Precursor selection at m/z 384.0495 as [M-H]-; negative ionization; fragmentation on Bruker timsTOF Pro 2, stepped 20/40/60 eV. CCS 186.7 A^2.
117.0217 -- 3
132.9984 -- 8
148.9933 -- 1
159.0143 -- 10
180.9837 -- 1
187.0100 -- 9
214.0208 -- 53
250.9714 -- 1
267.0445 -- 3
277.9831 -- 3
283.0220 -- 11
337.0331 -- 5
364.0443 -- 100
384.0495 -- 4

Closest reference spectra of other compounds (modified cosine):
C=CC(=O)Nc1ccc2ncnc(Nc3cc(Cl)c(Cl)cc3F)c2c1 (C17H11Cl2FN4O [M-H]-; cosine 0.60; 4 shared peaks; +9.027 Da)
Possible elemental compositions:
C15H16FN3O4S2 (+0.4 ppm), C11H15F3N5O3PS (-4.6 ppm), C14H19F3NO2PS2 (+5.4 ppm), C9H21ClFN3O6S2 (+6.1 ppm), C12H17ClF5NO3S (+7.8 ppm); 176 CHNOPSFCl formulas within 10 ppm
What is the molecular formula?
C15H16FN3O4S2
For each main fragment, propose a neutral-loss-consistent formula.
364.0443 C15H14N3O4S2-, 337.0331 C14H13N2O4S2-, 283.0220 C11H11N2O3S2-, 267.0445 C11H11N2O4S-
What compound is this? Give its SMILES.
O=C(Cc1cscn1)Nc1cc(S(=O)(=O)N2CCOCC2)ccc1F
